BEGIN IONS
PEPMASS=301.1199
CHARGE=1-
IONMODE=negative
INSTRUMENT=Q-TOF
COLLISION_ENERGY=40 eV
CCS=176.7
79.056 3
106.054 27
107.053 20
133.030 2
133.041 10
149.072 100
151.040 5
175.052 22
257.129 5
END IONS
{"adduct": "[M-H]-", "formula": "C16H18N2O4", "name": "6-[(4-acetamidophenyl)carbamoyl]cyclohex-3-ene-1-carboxylic acid", "smiles": "CC(=O)Nc1ccc(NC(=O)C2CC=CCC2C(=O)O)cc1"}
